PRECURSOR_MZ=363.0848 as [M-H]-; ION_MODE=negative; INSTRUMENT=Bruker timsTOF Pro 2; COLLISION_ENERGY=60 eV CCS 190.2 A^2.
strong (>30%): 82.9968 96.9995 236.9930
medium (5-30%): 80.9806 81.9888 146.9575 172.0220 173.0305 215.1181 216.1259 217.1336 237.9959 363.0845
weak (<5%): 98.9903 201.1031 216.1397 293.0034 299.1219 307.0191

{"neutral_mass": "364.0915", "candidate_formulas": "C17H12N6O4 (+0.2 ppm), C17H20N2O3S2 (+1.5 ppm), C16H19ClF2O5 (+8.7 ppm); 139 CHNOPSFCl formulas within 10 ppm", "formula": "C17H20N2O3S2", "fragments": "236.9930 C10H7NO2S2-; 216.1259 C13H16N2O-; 215.1181 C13H15N2O-; 146.9575 C4H3O2S2-; 82.9968 C4H3S-", "smiles": "s1cccc1S(=O)(=O)Nc1ccc(C(=O)N2CCCC(C)C2)cc1"}
